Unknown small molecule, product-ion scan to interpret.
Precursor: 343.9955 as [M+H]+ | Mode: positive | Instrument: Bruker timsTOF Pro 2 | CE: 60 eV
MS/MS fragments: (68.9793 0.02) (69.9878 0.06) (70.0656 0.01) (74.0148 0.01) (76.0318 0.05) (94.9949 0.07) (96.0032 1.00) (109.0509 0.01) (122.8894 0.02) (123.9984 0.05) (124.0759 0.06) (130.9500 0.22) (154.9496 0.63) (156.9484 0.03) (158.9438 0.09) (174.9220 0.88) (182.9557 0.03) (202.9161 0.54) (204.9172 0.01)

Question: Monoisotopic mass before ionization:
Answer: 342.9878
Question: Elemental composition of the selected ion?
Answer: C13H15BrNO3S+
Question: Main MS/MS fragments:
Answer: 202.9161 C6H4BrOS+; 174.9220 C5H4BrS+; 154.9496 C6H4Br+; 96.0032 C5H4S+; 94.9949 C5H3S+
Question: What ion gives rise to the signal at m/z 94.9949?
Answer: C5H3S+
Question: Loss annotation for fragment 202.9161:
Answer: C7H11NO2
Question: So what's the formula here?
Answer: C13H14BrNO3S
Question: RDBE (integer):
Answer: 7
Question: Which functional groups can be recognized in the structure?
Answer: amide, benzene ring, aryl bromide, alkyne
Question: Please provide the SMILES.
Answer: C#CCN(C)C(=O)CCS(=O)(=O)c1cccc(Br)c1
